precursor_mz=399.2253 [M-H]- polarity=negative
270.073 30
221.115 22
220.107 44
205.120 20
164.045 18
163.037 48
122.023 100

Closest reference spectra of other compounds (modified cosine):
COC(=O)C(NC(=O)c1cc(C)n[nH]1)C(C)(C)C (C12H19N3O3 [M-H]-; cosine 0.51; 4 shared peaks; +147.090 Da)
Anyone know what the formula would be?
C19H28N8O2
Which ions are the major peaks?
270.073 C11H8N7O2-; 221.115 C9H13N6O-; 220.107 C9H12N6O-; 205.120 C9H13N6-; 164.045 C5H4N6O-; 163.037 C5H3N6O-
Suggested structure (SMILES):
CCCCNc1nc(N)c2[nH]c(=O)n(Cc3ccc(OCCN(C)C)nc3)c2n1
Instrument:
Orbitrap ID-X
Energy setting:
NCE 60%
